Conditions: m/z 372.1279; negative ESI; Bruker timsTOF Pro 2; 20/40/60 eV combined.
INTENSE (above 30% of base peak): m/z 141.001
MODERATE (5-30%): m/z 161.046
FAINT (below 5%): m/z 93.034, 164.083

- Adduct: [M-H]-
- Candidate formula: C20H23NO4S
- Which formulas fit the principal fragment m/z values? 141.001 C6H5O2S-, 93.034 C6H5O-
- Give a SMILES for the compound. C(CC1CCOC1)C(=O)Nc1ccccc1CS(=O)(=O)c1ccccc1
